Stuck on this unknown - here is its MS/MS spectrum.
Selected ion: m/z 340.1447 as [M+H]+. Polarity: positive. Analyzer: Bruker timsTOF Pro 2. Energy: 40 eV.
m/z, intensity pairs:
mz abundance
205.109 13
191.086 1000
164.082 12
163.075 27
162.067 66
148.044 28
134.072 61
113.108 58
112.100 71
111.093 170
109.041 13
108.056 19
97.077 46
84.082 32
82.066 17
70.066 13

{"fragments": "191.086 C7H15N2O2S+; 162.067 C8H8N3O+; 134.072 C7H8N3+; 112.100 C6H12N2+; 111.093 C6H11N2+", "formula": "C14H21N5O3S", "rdbe": "7", "groups": "tertiary amine; sulfonamide; piperazine; pyrazole", "smiles": "n1(C)cc(-c2cc(CN3CCN(S(C)(=O)=O)C(C)C3)on2)cn1"}
